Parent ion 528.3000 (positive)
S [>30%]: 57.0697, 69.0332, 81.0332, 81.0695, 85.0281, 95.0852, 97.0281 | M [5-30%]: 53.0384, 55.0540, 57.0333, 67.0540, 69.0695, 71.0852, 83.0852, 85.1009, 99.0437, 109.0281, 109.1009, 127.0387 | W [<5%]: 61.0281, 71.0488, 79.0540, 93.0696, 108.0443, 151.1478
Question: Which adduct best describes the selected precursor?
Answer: [M+NH4]+
Question: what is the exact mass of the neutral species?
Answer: 510.2676
Question: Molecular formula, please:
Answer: C23H42O12
Question: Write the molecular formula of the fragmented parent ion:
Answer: C23H46NO12+
Question: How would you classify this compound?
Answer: Saccharolipids
Question: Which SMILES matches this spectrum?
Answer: CC(C)CCCCCCCC(=O)OCC1OC(OC2OC(CO)C(O)C(O)C2O)C(O)C(O)C1O
Question: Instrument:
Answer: Orbitrap ID-X
Question: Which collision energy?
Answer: 60% (normalized)
